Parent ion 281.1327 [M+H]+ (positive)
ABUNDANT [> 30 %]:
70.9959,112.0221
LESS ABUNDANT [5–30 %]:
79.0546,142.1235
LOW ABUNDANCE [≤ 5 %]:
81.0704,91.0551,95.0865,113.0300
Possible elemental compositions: C11H21FN2O3S (-1.0 ppm), C12H14F2N6 (+2.2 ppm), C14H20N2O2S (+3.1 ppm), C11H19ClF2N4 (-4.3 ppm), C7H17FN8OS (+8.6 ppm); 24 CHNOPSFCl formulas within 10 ppm
Neutral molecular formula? C14H20N2O2S
Precursor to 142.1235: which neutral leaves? C6H5NOS
Assigned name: 2-(2-methyl-1,3-thiazol-4-yl)-1-{8-oxa-2-azaspiro[4.5]decan-2-yl}ethan-1-one
Top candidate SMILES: Cc1nc(CC(=O)N2CCC3(CCOCC3)C2)cs1
Which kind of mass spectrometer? Bruker timsTOF Pro 2
Which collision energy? 60 eV
Collision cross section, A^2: 167.4
